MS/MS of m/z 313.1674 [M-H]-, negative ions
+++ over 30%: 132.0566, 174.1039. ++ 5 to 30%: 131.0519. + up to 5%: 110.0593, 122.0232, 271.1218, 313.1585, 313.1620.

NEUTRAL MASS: 314.1743
FORMULA: C17H22N4O2
GROUPS: amide, lactam, benzene ring, imidazole
SMILES: CCCn1c(NC(=O)C2CC(C)CC(=O)N2)nc2ccccc21
INSTRUMENT: Bruker timsTOF Pro 2
COLLISION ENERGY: 40 eV
CCS: 179.6
